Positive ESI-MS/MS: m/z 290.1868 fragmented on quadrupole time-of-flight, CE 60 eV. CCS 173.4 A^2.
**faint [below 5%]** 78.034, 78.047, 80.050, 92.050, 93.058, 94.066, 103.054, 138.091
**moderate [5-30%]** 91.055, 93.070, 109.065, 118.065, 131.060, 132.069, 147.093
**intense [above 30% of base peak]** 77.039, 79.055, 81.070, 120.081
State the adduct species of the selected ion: [M+H]+. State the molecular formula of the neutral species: C16H23N3O2. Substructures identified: amide, pyridine. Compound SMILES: CC(C)c1ccc(C(=O)NC2CCCCC2C(N)=O)nc1.
